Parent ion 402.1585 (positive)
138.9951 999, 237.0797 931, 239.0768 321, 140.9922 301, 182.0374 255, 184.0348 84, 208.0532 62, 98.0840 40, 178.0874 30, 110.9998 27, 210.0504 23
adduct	[M+H]+
formula	C21H24ClN3O3
fragments	237.0797 C12H14ClN2O+; 182.0374 C9H9ClNO+; 138.9951 C7H4ClO+
smiles	c1cc(C(=O)N2CCN(CCC(=O)Nc3ccccc3OC)CC2)ccc1Cl
instrument	Bruker timsTOF Pro 2
collision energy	40 eV
ccs	209.9
